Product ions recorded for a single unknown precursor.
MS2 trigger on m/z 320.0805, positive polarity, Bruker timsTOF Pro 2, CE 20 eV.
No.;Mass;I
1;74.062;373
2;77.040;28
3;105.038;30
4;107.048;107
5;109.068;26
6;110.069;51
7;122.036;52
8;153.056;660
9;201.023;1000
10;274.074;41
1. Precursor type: [M+H]+
2. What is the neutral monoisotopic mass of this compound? 319.0726
3. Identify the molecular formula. C12H17NO7S
4. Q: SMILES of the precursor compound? COCC(NS(=O)(=O)c1ccc(OC)cc1OC)C(=O)O
5. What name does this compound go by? 2-(2,4-dimethoxybenzenesulfonamido)-3-methoxypropanoic acid
